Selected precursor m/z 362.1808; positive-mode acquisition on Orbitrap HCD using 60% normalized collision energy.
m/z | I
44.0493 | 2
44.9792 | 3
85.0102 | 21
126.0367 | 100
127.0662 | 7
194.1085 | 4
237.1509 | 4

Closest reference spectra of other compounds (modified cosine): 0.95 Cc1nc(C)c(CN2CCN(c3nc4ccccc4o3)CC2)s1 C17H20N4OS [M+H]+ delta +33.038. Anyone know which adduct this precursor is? [M+H]+. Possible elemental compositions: C18H24FN5S (-0.3 ppm), C17H26ClF2N3O (+0.8 ppm), C17H28FNO4S (+3.4 ppm); 26 CHNOPSFCl formulas within 5 ppm. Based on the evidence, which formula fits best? C18H24FN5S. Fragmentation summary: 237.1509 C12H18FN4+; 194.1085 C10H13FN3+; 127.0662 C6H8FN2+; 126.0367 C6H8NS+. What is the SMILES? CCc1ncnc(N2CC3CN(Cc4sc(C)nc4C)CC3C2)c1F.
